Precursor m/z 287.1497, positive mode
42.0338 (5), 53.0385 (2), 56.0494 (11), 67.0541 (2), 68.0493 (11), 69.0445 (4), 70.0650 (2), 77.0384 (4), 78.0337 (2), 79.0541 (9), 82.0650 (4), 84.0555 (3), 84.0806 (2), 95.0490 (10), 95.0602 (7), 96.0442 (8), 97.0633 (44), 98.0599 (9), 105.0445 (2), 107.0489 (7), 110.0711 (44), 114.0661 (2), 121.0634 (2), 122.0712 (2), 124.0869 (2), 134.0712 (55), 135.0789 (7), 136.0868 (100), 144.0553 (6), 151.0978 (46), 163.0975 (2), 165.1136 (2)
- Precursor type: [M+H]+
- Candidate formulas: C15H18N4O2 (-1.9 ppm), C10H18F4N4O (+2.6 ppm), C7H20ClFN8O (-2.9 ppm), C8H15FN10O (+3.5 ppm), C8H18N10S (-4.3 ppm); 11 CHNOPSFCl formulas within 5 ppm
- Which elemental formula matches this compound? C15H18N4O2
- Sum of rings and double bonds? 9
- Translate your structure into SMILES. Cc1nc2n(n1)CC(NC(=O)COc1ccccc1)CC2
- Instrument: Orbitrap ID-X
- Energy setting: NCE 60%
